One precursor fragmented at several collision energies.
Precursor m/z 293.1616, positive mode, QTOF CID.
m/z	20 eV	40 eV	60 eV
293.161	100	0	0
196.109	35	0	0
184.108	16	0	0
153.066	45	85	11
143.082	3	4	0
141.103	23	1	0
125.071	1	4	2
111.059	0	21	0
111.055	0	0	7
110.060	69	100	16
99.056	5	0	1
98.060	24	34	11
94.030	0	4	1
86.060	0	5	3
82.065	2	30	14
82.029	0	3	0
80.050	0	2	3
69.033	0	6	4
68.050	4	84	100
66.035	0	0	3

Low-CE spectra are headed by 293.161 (C14H21N4O3+); high-CE spectra are headed by 68.050 (C4H6N+).
- What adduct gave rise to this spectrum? [M+H]+
- Main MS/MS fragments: 196.109 C9H14N3O2+, 184.108 C8H14N3O2+, 153.066 C7H9N2O2+, 141.103 C7H13N2O+, 110.060 C6H8NO+, 98.060 C5H8NO+, 82.065 C5H8N+, 68.050 C4H6N+
- Formula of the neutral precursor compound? C14H20N4O3
- Can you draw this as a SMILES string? Cc1noc(C)c1CNC(=O)N(C)Cc1c(C)noc1C
